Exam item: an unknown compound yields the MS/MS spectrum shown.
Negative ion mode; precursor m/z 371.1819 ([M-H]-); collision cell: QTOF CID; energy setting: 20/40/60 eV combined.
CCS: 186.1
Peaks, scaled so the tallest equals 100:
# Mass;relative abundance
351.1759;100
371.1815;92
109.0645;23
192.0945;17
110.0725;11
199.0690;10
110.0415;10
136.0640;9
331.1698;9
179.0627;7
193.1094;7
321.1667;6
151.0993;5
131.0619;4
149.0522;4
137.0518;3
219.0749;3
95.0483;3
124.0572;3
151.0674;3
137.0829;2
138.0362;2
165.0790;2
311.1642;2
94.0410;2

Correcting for [M-H]-, the parent compound comes out at 371.1819 + 1.0073 = 372.1892 Da.
Accurate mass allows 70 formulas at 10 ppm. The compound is C16H23F3N6O (+1.7 ppm, 7 rings plus double bonds).
Identify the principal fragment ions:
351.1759 C16H21F2N6O-, loss of hydrogen fluoride (FH)
331.1698 C16H20FN6O-, loss of F2H2
199.0690 C9H9F2N2O-, loss of C7H13FN4
193.1094 C9H13N4O-, loss of C7H9F3N2
179.0627 C9H8FN2O-, loss of C7H14F2N4
151.0993 C7H11N4-, loss of C9H11F3N2O
110.0725 C5H8N3-, loss of C11H14F3N3O
Parts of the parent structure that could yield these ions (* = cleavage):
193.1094 *C1COCCN1Cc1n[nH]c(CC)n1
151.0993 *CCN(*)Cc1n[nH]c(CC)n1
110.0725 *Cc1n[nH]c(CC)n1
Here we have 3-[3,5-dimethyl-1-(2,2,2-trifluoroethyl)-1H-pyrazol-4-yl]-4-[(5-ethyl-1H-1,2,4-triazol-3-yl)methyl]morpholine, C16H23F3N6O, whose SMILES is CCc1nc(CN2CCOCC2c2c(C)nn(CC(F)(F)F)c2C)n[nH]1.
